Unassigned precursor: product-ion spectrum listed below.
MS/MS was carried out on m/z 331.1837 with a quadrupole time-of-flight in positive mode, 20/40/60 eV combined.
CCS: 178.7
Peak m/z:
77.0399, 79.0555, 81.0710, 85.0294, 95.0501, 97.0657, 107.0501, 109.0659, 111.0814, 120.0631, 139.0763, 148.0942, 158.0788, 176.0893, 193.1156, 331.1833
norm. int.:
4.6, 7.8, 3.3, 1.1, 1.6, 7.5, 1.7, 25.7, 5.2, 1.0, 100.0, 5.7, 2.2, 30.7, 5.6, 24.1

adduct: [M+H]+
formula: C16H24F2N2O3
groups: amide, methoxy, tertiary amine, piperidine, furan
smiles: COCC(NC(=O)C1CCN(CC(F)F)CC1)c1ccc(C)o1
name: 1-(2,2-difluoroethyl)-N-[2-methoxy-1-(5-methylfuran-2-yl)ethyl]piperidine-4-carboxamide
